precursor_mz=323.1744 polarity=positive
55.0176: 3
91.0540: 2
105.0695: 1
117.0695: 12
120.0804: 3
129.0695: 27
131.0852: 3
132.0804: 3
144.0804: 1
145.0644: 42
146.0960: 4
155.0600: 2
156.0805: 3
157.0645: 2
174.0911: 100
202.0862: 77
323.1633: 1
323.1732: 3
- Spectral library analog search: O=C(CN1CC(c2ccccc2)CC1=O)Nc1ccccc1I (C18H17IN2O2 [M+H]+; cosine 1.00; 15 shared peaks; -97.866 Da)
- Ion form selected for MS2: [M+H]+
- Give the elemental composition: C20H22N2O2
- Identify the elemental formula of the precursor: C20H23N2O2+
- Assigned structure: Cc1cc(NC(=O)CN2CC(c3ccccc3)CC2=O)ccc1C
- MS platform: Orbitrap ID-X
- Energy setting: NCE 15/20/60 merged
